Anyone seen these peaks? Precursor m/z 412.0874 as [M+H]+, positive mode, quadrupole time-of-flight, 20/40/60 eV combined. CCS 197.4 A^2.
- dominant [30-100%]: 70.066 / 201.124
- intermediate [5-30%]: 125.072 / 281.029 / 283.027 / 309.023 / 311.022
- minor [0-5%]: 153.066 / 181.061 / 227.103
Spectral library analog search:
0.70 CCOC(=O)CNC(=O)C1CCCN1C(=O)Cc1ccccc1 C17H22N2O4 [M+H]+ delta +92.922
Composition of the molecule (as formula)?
C17H22BrN3O4
What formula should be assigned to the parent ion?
C17H23BrN3O4+
MS2 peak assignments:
309.023 C13H14BrN2O2+; 281.029 C12H14BrN2O+; 201.124 C9H17N2O3+; 125.072 C6H9N2O+; 70.066 C4H8N+
Indicative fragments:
70.066 = pyrrolinium (proline/pyrrolidine immonium)
Structure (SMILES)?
N(Cc1cccc(Br)c1)C(=O)N1CCCC1C(=O)NCC(=O)OCC
